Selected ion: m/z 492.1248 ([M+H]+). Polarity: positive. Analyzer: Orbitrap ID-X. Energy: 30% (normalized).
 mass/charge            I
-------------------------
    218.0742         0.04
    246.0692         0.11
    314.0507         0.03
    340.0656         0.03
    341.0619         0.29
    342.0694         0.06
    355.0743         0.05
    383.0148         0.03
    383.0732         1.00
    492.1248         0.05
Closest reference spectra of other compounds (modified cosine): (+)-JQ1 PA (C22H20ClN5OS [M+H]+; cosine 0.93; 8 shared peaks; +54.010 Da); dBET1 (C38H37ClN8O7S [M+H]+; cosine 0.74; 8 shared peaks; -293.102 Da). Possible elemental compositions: C17H25F4N3O5S2 (+0.7 ppm), C25H22ClN5O2S (-1.5 ppm), C17H28ClF6NO2S2 (+4.3 ppm); 196 CHNOPSFCl formulas within 5 ppm. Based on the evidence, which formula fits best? C25H22ClN5O2S. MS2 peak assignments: 383.0732 C19H16ClN4OS+; 341.0619 C17H14ClN4S+; 314.0507 C16H13ClN3S+; 246.0692 C12H12N3OS+; 218.0742 C11H12N3S+. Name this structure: birabresib. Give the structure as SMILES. Cc1sc2c(c1C)C(c1ccc(Cl)cc1)=NC(CC(=O)Nc1ccc(O)cc1)c1nnc(C)n1-2.
